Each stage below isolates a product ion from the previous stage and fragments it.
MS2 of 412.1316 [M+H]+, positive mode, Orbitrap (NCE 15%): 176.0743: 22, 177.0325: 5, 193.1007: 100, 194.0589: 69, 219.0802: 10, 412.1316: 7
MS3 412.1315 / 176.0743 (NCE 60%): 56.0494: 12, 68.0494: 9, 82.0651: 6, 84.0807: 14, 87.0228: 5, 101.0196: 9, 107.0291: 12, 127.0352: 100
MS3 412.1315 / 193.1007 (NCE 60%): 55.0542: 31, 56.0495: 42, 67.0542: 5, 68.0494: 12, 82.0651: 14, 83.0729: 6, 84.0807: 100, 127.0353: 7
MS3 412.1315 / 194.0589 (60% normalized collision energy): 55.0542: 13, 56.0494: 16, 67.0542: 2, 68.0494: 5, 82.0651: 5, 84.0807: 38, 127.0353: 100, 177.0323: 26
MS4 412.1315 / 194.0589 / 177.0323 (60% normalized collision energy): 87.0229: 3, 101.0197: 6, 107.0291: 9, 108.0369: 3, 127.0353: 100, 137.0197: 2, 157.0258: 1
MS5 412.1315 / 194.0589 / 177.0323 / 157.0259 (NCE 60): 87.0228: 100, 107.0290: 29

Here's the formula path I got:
C16H22F4N3O3S+, minus C9H8F4N2O gives C7H14NO2S+
C16H22F4N3O3S+, minus C9H5F4NO gives C7H17N2O2S+
C16H22F4N3O3S+, minus C8H14N2O3S gives C8H8F4N+, minus H3N gives C8H5F4+, minus FH gives C8H4F3+
formula: C16H21F4N3O3S
smiles: C(F)(F)(F)c1cc(F)ccc1CNC(=O)NC1CCN(S(=O)(=O)CC)CC1
